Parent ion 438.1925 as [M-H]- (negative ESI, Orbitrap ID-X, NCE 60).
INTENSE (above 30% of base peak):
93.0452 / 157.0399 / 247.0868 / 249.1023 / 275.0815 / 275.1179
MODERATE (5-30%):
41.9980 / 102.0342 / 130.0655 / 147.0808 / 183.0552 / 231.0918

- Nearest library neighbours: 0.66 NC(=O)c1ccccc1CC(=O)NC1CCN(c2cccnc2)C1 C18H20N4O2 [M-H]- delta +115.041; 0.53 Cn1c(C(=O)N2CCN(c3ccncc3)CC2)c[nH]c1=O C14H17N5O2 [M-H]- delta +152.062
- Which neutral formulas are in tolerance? C14H33F3N5O3PS (+0.9 ppm), C13H29F4N7O3S (+2.1 ppm), C26H25N5O2 (-2.4 ppm), C20H31Cl2N7 (-4.6 ppm), C14H31F2N3O10 (+4.6 ppm); 64 CHNOPSFCl formulas within 5 ppm
- Formula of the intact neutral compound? C26H25N5O2
- Notable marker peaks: 41.9980 = cyanate
- Structure, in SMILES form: Cc1cccc(C(=O)Nc2c(C(=O)N3CCN(c4ccccn4)CC3)[nH]c3ccccc23)c1
